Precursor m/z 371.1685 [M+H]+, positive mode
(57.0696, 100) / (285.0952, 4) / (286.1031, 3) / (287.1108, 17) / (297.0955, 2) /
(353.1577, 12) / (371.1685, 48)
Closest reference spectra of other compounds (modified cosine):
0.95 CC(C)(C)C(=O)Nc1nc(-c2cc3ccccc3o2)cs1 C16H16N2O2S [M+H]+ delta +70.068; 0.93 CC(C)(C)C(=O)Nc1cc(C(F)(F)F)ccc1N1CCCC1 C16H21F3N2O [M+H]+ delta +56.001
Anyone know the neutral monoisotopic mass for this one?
370.1617
Which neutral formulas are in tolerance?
C22H24ClFN2 (+0.1 ppm), C19H27FO4S (-0.5 ppm), C17H21F3N4O2 (-1.2 ppm); 42 CHNOPSFCl formulas within 5 ppm
What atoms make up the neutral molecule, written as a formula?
C17H21F3N4O2
What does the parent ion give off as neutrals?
H2O (water) to 353.1577
Structural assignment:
CN(C)c1ccc(NC(=O)C(C)(C)C)c(Cc2nnc(C(F)(F)F)o2)c1
MS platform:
Orbitrap ID-X
CE:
NCE 20
